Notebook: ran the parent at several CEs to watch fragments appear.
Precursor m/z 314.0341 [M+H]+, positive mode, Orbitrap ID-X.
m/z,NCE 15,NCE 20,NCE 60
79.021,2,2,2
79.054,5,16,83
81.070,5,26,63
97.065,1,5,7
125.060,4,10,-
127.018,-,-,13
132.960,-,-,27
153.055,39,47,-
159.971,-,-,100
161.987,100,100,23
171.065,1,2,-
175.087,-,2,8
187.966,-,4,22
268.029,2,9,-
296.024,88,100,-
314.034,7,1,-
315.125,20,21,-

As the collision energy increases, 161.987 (C6H6Cl2N+) gives way to 159.971 (C6H4Cl2N+) as the dominant ion.
{"fragments": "296.024 C14H12Cl2NO2+; 187.966 C7H4Cl2NO+; 161.987 C6H6Cl2N+; 159.971 C6H4Cl2N+; 153.055 C8H9O3+; 125.060 C7H9O2+; 81.070 C6H9+; 79.054 C6H7+", "formula": "C14H13Cl2NO3", "name": "6-[(2,5-dichlorophenyl)carbamoyl]cyclohex-3-ene-1-carboxylic acid", "smiles": "O=C(O)C1CC=CCC1C(=O)Nc1cc(Cl)ccc1Cl"}
